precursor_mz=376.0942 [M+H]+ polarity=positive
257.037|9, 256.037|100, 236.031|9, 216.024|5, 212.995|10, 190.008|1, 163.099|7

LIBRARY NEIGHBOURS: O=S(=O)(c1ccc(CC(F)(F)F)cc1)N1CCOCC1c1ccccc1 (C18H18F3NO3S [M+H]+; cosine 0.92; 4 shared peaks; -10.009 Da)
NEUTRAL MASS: 375.0864
FORMULA: C15H16F3N3O3S
PRECURSOR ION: C15H17F3N3O3S+
SMILES: Cn1cc(S(=O)(=O)N2CCOCC2c2ccccc2)c(C(F)(F)F)n1
INSTRUMENT: Bruker timsTOF Pro 2
COLLISION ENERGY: 20 eV
CCS: 164.4
